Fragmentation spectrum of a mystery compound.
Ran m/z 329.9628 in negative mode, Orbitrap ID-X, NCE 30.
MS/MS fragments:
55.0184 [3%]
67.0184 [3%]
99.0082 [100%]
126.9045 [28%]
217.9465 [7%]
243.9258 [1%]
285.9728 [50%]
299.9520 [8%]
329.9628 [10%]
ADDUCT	[M-H]-
FRAGMENTS	285.9728 C10H9INO-, 126.9045 I-, 99.0082 C4H3O3-
DIAGNOSTIC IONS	126.9045 = iodide
FORMULA	C11H10INO3
GROUPS	carboxylic acid, lactam, benzene ring
NAME	1-(4-iodophenyl)-5-oxopyrrolidine-3-carboxylic acid
SMILES	O=C(O)C1CC(=O)N(c2ccc(I)cc2)C1
